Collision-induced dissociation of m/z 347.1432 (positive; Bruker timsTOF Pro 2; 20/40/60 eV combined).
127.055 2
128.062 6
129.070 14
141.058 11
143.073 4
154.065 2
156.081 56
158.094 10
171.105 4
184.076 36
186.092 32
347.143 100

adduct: [M+H]+
formula: C18H22N2O3S
smiles: Cc1ccc2cc(C(=O)N3CCS(=O)(=O)C(C)C3C)c(C)nc2c1
